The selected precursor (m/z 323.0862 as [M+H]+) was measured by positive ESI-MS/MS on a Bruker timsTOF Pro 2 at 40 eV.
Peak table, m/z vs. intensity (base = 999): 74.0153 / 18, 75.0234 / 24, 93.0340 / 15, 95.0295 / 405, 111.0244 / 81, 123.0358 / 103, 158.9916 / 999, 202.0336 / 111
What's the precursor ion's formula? C15H16FN2O3S+
Annotation, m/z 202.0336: C8H9FNO2S+
Which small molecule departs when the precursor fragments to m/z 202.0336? C7H7NO
MolecularFormula: C15H15FN2O3S
Report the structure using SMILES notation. CN(CC(=O)Nc1ccccc1)S(=O)(=O)c1ccccc1F
